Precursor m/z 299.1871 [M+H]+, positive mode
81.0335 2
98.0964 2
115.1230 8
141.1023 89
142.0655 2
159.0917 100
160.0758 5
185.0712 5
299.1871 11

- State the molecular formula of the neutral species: C17H22N4O
- Any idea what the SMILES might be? CN1CCCC1CNC(=O)NCc1cccc2cccnc12
- Instrument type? Orbitrap ID-X
- Energy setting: 20% (normalized)
